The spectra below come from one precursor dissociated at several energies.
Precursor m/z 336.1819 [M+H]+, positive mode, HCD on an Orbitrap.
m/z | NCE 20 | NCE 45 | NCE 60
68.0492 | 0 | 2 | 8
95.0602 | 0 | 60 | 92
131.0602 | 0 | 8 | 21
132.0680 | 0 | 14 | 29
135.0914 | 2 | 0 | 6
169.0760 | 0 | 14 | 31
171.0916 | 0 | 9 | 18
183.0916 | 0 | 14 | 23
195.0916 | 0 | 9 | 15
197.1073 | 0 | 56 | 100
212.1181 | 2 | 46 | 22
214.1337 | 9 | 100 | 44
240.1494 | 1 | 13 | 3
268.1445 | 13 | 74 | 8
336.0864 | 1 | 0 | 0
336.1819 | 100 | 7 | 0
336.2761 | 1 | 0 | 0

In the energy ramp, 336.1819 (C19H22N5O+) starts as the base peak and 197.1073 (C13H13N2+) ends as it.
{"fragments": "268.1445 C16H18N3O+; 240.1494 C15H18N3+; 214.1337 C13H16N3+; 212.1181 C13H14N3+; 197.1073 C13H13N2+; 195.0916 C13H11N2+; 183.0916 C12H11N2+; 171.0916 C11H11N2+", "formula": "C19H21N5O", "smiles": "CC(C(=O)N1CCC(c2ccc3cccnc3n2)CC1)n1cccn1", "name": "1-[4-(1,8-naphthyridin-2-yl)piperidin-1-yl]-2-(1H-pyrazol-1-yl)propan-1-one"}
